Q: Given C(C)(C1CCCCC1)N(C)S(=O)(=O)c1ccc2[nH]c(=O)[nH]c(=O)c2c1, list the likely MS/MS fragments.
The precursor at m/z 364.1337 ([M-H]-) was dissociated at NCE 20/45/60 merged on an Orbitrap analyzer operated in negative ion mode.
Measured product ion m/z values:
- 160.0274:100 (C8H4N2O2-)
- 364.1335:97 (C17H22N3O4S-)
- 163.0145:14
- 176.0223:11
- 121.0166:11
- 223.9892:8 (C8H4N2O4S-)
- 136.0274:6
- 41.9982:4 (CNO-)
